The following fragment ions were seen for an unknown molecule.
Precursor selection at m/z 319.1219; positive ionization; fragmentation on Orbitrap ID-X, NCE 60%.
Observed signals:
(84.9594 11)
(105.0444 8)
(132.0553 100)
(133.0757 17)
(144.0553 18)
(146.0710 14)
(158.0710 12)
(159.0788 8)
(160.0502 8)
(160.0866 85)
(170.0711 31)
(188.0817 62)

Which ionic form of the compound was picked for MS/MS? [M+H]+. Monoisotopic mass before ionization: 318.1150. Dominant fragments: 188.0817 C10H10N3O+; 170.0711 C10H8N3+; 160.0866 C9H10N3+; 144.0553 C8H6N3+; 132.0553 C7H6N3+. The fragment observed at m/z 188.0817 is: C10H10N3O+. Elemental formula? C15H18N4O2S. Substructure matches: amide; aniline nitrogen; nitrile; thioether; pyridine; morpholine. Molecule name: 2-[2-(Thiomorpholine-4-carbonyl)morpholin-4-yl]pyridine-3-carbonitrile. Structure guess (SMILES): N#Cc1cccnc1N1CCOC(C(=O)N2CCSCC2)C1.
